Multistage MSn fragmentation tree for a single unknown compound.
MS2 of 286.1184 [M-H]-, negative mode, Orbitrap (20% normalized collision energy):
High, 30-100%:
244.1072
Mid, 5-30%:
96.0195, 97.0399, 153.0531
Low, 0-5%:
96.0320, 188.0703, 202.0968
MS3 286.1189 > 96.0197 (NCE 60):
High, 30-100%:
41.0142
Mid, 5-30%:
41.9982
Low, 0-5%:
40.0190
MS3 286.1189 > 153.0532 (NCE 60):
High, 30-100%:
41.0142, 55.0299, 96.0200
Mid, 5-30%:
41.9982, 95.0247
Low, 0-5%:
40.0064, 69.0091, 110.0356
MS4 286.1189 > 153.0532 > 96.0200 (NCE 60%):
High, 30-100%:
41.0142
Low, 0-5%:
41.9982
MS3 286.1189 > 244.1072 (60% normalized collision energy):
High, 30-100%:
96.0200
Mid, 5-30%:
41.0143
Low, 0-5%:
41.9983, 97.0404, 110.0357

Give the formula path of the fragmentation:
C15H16N3O3- -(C9H9O)-> C6H7N3O2-
C15H16N3O3- -(C2H2O)-> C13H14N3O2-
1. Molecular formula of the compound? C15H17N3O3
2. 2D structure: CC(=O)NC(Cc1ccccc1)C(=O)Nc1cc(C)on1
